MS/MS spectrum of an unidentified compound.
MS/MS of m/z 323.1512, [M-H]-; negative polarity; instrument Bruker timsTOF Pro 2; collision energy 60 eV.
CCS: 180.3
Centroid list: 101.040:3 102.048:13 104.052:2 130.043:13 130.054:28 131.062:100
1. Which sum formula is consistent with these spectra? C18H20N4O2
2. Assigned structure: c1cc(C2COCCN2C(=O)c2n[nH]c3ccc(C)cc23)n(C)c1
